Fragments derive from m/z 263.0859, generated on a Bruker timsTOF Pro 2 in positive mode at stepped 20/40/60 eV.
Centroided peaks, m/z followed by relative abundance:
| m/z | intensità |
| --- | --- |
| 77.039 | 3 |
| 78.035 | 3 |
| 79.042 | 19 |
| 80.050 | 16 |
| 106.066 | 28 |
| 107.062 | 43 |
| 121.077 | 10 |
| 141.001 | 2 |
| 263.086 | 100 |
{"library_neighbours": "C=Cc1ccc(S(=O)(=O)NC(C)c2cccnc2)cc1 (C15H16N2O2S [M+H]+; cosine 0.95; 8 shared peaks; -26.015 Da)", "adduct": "[M+H]+", "candidate_formulas": "C10H15FN2O3S (-0.5 ppm), C8H9F3N6O (-1.4 ppm), C13H14N2O2S (+3.9 ppm), C7H16F2N2O4S (-4.8 ppm); 33 CHNOPSFCl formulas within 10 ppm", "formula": "C13H14N2O2S", "smiles": "CC(NS(=O)(=O)c1ccccc1)c1cccnc1"}
